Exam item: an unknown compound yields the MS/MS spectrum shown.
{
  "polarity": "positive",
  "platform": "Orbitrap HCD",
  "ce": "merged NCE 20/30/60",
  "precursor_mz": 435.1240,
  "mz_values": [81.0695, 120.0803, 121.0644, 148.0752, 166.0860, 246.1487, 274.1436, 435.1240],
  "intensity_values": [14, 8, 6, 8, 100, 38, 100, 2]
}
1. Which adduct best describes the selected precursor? [M+H]+
2. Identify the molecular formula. C22H24Cl2N2O3
3. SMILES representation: O=C(Nc1ccc(Cl)c(Cl)c1)C1CCC(N2C(=O)C3C4CCC(C4)C3C2=O)CC1
4. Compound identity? N-(3,4-dichlorophenyl)-4-(1,3-dioxooctahydro-2H-4,7-methanoisoindol-2-yl)cyclohexanecarboxamide
